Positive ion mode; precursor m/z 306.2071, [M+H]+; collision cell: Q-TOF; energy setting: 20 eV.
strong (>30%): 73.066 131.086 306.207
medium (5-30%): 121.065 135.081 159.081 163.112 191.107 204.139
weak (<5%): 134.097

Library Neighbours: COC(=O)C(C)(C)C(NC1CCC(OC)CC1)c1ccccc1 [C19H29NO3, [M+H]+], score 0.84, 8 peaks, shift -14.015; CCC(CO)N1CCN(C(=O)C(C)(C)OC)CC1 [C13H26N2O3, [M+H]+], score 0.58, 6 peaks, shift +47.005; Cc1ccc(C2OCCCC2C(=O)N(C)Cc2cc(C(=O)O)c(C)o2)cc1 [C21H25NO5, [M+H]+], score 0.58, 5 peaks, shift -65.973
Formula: C18H27NO3
Fragments: 191.107 C12H15O2+; 131.086 C10H11+; 73.066 C4H9O+
Groups: ester, methoxy, secondary amine, benzene ring
Smiles: COC(=O)C(C)(C)C(NC(C)C1CCOC1)c1ccccc1
